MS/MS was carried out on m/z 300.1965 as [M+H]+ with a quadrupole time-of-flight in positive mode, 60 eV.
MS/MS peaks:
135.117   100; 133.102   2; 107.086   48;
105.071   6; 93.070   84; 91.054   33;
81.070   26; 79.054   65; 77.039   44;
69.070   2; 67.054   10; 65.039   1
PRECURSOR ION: C19H26NO2+
FRAGMENTS: 135.117 C10H15+, 107.086 C8H11+, 93.070 C7H9+, 79.054 C6H7+, 77.039 C6H5+
DIAGNOSTIC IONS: 91.054 = benzyl/tropylium; 77.039 = phenyl
FORMULA: C19H25NO2
GROUPS: amide, methoxy, benzene ring
SMILES: COc1ccccc1CC(=O)NC12CC3CC(CC(C3)C1)C2
NAME: N-(adamantan-1-yl)-2-(2-methoxyphenyl)acetamide
